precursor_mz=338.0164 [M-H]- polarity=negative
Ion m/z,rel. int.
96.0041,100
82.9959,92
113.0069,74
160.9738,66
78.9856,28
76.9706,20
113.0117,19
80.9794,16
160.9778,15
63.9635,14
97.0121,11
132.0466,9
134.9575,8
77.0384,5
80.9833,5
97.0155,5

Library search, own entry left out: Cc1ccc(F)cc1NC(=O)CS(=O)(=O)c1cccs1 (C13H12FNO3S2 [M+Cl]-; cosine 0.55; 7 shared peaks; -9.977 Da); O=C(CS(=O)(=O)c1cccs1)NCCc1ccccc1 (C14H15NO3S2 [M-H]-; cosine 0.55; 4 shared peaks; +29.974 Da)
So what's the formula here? C14H13NO5S2
Label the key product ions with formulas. 160.9738 C5H5O2S2-, 113.0069 C5H5OS-, 82.9959 C4H3S-
Compound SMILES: CS(=O)(=O)c1ccsc1C(=O)NCc1cccc(C(=O)O)c1
Instrument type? Bruker timsTOF Pro 2
CE: 60 eV
CCS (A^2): 174.7
